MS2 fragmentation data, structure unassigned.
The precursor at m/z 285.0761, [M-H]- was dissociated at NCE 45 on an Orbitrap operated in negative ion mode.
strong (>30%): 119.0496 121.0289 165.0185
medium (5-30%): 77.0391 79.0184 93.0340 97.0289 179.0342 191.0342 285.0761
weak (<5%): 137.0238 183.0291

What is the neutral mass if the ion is [M-H]-? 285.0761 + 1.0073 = 286.0834 Da.
Candidates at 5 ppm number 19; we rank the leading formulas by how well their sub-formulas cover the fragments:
C14H16F2O2S -1.9 ppm, 100%
C16H14O5 -2.6 ppm, 100%
C10H15N4O4P +1.0 ppm, 99%
C9H11FN6O4 +2.8 ppm, 99%
C7H16FN4O5P -3.0 ppm, 84%
Equal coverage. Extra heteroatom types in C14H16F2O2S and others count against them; C16H14O5 stands (-2.6 ppm, RDBE 10).
Assigned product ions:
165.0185 C8H5O4-, loss of C8H8O
121.0289 C7H5O2-, loss of C9H8O3
119.0496 C8H7O-, loss of C8H6O4
93.0340 C6H5O-, loss of C10H8O4
79.0184 C5H3O-, loss of C11H10O4
Pieces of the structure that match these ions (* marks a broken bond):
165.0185 *Oc1cc(O)c(C)c(O)c1C(*)=O
119.0496 *CC(*)c1ccc(O)cc1
93.0340 *c1ccc(O)cc1
Structural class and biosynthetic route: Shikimates and Phenylpropanoids / Flavonoids
What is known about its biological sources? Pinus morrisonicola
So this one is Poriol, C16H14O5, with SMILES c1(C2CC(=O)c3c(cc(O)c(C)c3O)O2)ccc(O)cc1.
